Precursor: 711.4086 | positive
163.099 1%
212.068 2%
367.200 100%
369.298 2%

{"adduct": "[2M+Na]+", "formula": "C20H28N2O3", "fragments": "367.200 C20H28N2NaO3+", "smiles": "CCC(=O)N1CCCC(C(=O)N2CCCc3c(C)ccc(OC)c32)C1", "instrument": "Bruker timsTOF Pro 2", "collision_energy": "60 eV", "ccs": "265.5"}
